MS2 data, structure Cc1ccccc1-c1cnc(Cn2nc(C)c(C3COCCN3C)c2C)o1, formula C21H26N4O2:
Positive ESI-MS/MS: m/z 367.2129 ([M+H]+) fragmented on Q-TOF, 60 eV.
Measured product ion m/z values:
117.0708,1.000|115.0551,0.592|91.0547,0.280|119.0501,0.195
